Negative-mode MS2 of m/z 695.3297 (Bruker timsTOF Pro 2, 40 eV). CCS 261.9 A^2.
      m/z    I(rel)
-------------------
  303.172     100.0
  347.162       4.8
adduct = [2M-H]-
formula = C18H24N2O5
precursor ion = C36H47N4O10-
fragments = 347.162 C18H23N2O5-; 303.172 C17H23N2O3-
name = 2-methoxy-2-methyl-3-[4-(3-methylbenzamido)piperidin-1-yl]-3-oxopropanoic acid
smiles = COC(C)(C(=O)O)C(=O)N1CCC(NC(=O)c2cccc(C)c2)CC1
